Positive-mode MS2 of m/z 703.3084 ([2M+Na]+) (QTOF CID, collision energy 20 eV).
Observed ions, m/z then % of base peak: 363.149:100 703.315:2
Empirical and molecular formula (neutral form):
C17H22F2N2O3
What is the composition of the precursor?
C34H44F4N4NaO6+
